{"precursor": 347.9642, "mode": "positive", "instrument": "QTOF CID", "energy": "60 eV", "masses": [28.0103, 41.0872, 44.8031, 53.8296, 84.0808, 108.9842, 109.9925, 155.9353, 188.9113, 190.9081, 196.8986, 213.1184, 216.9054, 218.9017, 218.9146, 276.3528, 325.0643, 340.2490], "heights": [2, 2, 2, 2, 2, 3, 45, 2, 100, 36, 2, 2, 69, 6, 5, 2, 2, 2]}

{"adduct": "[M+H]+", "formula": "C12H11BrClNO4", "name": "4-(4-bromo-2-chlorobenzoyl)morpholine-2-carboxylic acid", "smiles": "O=C(O)C1CN(C(=O)c2ccc(Br)cc2Cl)CCO1"}
